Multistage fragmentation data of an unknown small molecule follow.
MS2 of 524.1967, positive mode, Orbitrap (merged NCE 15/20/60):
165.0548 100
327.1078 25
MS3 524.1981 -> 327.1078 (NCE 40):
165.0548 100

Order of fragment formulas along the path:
C21H34NO14+ -(C6H15NO6)-> C15H19O8+
- How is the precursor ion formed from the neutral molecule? [M+NH4]+
- MolecularFormula: C21H30O14
- Structural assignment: COc1cc(O)cc(C)c1C(=O)OC1C(CO)OC(OC2C(O)C(O)C(O)C(O)C2O)C(O)C1O
